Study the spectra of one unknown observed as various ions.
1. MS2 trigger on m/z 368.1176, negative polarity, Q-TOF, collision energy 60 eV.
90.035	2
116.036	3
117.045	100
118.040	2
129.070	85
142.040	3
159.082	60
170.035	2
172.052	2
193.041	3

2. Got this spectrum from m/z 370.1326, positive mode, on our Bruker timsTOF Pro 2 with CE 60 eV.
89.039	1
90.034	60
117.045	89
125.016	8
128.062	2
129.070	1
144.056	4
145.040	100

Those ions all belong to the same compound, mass 369.1249 from 368.1176 as [M-H]-, 369.1253 from 370.1326 as [M+H]+.
Elemental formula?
C20H20ClN3O2
Interpreted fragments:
from the [M-H]- precursor, 159.082 C11H11O-; 142.040 C8H4N3-; 129.070 C10H9-; 117.045 C7H5N2-
Enter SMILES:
O=C(NCC1(c2ccc(Cl)cc2)CCOCC1)c1cccc2cn[nH]c12
